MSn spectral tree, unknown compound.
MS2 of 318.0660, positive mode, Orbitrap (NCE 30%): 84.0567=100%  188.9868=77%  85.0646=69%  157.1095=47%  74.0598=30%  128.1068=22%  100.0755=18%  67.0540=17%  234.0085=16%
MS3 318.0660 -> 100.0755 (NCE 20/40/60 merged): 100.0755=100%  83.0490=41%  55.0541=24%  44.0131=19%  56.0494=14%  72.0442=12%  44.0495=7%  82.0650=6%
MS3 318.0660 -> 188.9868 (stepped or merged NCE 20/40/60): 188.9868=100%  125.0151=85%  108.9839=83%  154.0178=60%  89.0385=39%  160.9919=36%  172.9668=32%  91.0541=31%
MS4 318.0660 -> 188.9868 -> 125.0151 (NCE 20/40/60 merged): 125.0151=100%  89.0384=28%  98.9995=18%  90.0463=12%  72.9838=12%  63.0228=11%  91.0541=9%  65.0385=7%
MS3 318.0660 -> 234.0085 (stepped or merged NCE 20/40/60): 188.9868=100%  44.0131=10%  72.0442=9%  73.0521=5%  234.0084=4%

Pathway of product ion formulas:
C14H18Cl2NO3+ -(C9H8Cl2O2)-> C5H10NO+
C14H18Cl2NO3+ -(C6H11NO2)-> C8H7Cl2O+ -(CHClO)-> C7H6Cl+
C14H18Cl2NO3+ -(C5H8O)-> C9H10Cl2NO2+
- Give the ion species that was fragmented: [M+H]+
- Best-fit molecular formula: C14H17Cl2NO3
- Compound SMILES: CC(Oc1ccc(Cl)cc1Cl)C(=O)NCC1CCCO1
